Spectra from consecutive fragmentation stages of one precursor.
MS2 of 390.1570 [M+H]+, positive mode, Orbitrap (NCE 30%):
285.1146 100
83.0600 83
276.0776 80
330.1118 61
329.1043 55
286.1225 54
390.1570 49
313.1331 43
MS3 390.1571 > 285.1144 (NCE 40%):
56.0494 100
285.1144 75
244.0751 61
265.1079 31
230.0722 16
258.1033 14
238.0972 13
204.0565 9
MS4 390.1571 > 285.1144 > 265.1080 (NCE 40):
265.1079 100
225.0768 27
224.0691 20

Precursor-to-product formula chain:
C18H21FN5O4+ -(C3H7NO3)-> C15H14FN4O+ -(FH)-> C15H13N4O+
Molecular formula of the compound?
C18H20FN5O4
Canonical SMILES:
CON=C1CN(c2nc3c(cc2F)c(=O)c(C(=O)O)cn3C2CC2)CC1CN
What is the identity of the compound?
Gemifloxacin
